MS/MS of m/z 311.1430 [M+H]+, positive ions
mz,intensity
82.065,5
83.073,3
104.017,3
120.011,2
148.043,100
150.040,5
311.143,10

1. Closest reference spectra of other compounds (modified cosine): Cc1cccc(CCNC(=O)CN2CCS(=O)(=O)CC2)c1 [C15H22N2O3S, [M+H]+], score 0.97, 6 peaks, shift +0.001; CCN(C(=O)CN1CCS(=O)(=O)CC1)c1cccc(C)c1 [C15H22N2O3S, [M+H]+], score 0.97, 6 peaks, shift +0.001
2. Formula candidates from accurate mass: C8H22N8OS2 (-0.2 ppm), C15H19F5O (+0.4 ppm), C15H22N2O3S (+2.0 ppm), C12H20F2N2O5 (+5.5 ppm); 37 CHNOPSFCl formulas within 10 ppm
3. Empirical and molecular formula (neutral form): C15H22N2O3S
4. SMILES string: Cc1cc(C)c(NC(=O)CN2CCS(=O)(=O)CC2)c(C)c1
5. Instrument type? Bruker timsTOF Pro 2
6. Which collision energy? 20/40/60 eV combined
7. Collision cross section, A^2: 177.9
